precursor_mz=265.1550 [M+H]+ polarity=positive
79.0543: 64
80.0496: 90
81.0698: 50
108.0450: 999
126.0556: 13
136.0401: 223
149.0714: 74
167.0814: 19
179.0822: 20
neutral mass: 264.1474
candidate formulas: C14H20N2O3 (+1.3 ppm), C12H22F2N2S (+2.1 ppm), C14H23ClF2 (+7.9 ppm); 12 CHNOPSFCl formulas within 10 ppm
formula: C14H20N2O3
fragments: 136.0401 C7H6NO2+, 108.0450 C6H6NO+, 80.0496 C5H6N+
name: 6-hydroxy-N,4-dimethyl-N-[2-(oxolan-2-yl)ethyl]pyridine-2-carboxamide
smiles: Cc1cc(O)nc(C(=O)N(C)CCC2CCCO2)c1
instrument: Bruker timsTOF Pro 2
collision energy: 40 eV
ccs: 160.2
